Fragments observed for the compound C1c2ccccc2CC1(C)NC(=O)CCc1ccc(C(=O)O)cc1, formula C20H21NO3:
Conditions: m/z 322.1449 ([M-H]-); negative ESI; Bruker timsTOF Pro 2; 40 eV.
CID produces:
m/z,相対強度,帰属
103.0554,0.05,C8H7-
105.0712,0.08,C8H9-
129.0706,0.32,C10H9-
130.0678,0.12,C9H8N-
131.0491,0.23,C9H7O-
148.0770,1.00,C9H10NO-
